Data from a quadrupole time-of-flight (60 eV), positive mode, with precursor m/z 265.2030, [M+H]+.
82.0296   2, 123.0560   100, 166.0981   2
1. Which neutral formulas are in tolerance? C11H25FN4O2 (-1.6 ppm), C14H24N4O (+2.7 ppm), C13H29ClN2O (-4.2 ppm); 6 CHNOPSFCl formulas within 10 ppm
2. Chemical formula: C14H24N4O
3. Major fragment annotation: 123.0560 C6H7N2O+
4. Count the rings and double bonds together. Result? 5
5. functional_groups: amide; tertiary amine; piperidine; pyrazole
6. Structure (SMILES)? Cc1c(C(=O)NCCN2CCCCC2C)cnn1C
